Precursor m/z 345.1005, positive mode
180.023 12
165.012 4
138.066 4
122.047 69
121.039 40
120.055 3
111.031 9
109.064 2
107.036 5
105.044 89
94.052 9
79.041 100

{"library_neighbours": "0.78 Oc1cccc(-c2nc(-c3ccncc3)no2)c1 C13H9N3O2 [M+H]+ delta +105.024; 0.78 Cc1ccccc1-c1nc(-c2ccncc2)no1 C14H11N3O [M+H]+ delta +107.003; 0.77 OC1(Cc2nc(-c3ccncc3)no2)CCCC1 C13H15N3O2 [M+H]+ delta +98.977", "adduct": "[M+H]+", "formula": "C16H16N4O3S", "groups": "amide; benzene ring; pyridine", "smiles": "O=C(COc1cccc(C)c1)NC(=S)NNC(=O)c1ccncc1", "instrument": "Orbitrap ID-X", "collision_energy": "NCE 60%"}
